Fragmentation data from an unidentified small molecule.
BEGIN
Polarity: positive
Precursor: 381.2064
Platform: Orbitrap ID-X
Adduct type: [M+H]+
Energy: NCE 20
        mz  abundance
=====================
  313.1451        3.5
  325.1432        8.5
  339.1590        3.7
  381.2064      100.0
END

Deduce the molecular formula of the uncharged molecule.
C24H28O4
Report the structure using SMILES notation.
C=CC(C)(C)c1cc2c(O)c3c(c(C(C)(C)C=C)c2oc1=O)OC(C)(C)C=C3
What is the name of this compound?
Clausarin
